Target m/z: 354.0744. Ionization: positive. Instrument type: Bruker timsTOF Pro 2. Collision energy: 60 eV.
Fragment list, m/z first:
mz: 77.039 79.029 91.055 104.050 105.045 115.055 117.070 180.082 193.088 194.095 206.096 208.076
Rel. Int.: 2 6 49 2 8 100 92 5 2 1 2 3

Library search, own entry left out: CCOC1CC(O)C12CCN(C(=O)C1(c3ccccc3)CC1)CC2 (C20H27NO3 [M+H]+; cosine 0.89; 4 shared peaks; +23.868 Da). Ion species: [M+H]+. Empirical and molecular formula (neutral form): C18H15N3OS2. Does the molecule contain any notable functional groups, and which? amide; benzene ring. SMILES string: O=C(Nc1ccc(Sc2nncs2)cc1)C1(c2ccccc2)CC1.
